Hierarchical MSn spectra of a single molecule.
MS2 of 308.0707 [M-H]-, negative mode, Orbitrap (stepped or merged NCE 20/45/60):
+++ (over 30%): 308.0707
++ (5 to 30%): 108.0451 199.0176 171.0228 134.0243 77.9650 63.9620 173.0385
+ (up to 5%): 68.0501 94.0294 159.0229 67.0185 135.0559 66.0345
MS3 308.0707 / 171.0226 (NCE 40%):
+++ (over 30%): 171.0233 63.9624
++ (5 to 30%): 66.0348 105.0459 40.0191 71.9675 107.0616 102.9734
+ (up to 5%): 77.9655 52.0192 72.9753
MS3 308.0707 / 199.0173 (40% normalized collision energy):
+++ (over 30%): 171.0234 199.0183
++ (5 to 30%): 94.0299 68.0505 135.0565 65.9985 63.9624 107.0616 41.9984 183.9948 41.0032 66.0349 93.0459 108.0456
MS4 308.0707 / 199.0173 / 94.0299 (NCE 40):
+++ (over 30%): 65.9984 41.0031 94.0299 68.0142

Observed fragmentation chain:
C13H14N3O4S-, minus C7H7NO2 gives C6H7N2O2S-
C13H14N3O4S-, minus C6H7NO gives C7H7N2O3S-, minus C2H3NO2S gives C5H4NO-
{"formula": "C13H15N3O4S", "smiles": "C(C(=O)Nc1cccc(O)c1)C1=C(C)NS(=O)(=O)N=C1C"}
